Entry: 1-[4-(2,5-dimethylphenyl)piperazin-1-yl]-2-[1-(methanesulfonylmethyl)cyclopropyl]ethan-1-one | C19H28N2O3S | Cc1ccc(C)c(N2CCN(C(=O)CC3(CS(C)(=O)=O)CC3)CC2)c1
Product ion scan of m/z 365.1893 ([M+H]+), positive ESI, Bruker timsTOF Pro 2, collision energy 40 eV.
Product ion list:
strong (>30%): 148.1126 191.1551 217.1343
medium (5-30%): 67.0543 81.0004 83.0492 84.0567 132.0813 133.0888 134.0964 146.0970 147.0480 160.1125 188.1315 189.1387 285.1975
